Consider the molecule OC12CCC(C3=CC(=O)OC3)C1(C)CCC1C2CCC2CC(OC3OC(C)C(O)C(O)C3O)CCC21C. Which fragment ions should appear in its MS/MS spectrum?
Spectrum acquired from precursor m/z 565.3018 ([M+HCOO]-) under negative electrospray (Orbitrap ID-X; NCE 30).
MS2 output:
Medium (5–30 %): 59.0135	71.0134	89.0242	101.0241	149.0454	161.0450	357.0955	373.2364	387.2366
Strong (> 30 %): 44.9979	519.2941
